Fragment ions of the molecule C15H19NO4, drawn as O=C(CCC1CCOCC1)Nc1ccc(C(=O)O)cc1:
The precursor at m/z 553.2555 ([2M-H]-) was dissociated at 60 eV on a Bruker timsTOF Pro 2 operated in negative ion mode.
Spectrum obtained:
92.0510 (89, C6H6N-), 136.0422 (202, C7H6NO2-), 139.0773 (71, C8H11O2-), 232.1342 (999, C14H18NO2-), 276.1249 (272, C15H18NO4-)
CCS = 248.5
